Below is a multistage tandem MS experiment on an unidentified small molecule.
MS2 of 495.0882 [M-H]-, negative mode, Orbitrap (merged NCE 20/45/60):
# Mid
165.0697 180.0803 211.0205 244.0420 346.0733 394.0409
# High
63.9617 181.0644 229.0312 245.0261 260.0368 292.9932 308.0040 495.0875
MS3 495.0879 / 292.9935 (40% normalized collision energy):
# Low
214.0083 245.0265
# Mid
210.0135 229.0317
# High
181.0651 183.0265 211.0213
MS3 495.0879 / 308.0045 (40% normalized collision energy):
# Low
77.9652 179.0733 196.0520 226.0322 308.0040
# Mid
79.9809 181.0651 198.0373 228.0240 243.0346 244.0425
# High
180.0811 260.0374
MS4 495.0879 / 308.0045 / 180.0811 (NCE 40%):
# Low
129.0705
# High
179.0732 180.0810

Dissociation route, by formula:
C21H23N2O8S2-, minus C8H14N2O4 gives C13H9O4S2-
C21H23N2O8S2-, minus C8H13NO4 gives C13H10NO4S2-
Q: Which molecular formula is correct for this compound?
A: C21H24N2O8S2
Q: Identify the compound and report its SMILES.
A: CCC(NS(=O)(=O)c1ccc2c(c1)Cc1cc(S(=O)(=O)NC(CC)C(=O)O)ccc1-2)C(=O)O
